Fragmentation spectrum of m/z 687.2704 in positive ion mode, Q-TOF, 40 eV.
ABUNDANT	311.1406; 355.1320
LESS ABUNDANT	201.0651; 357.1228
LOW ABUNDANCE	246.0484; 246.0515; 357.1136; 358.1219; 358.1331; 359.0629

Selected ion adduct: [2M+Na]+
Composition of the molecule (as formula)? C14H24N2O5S
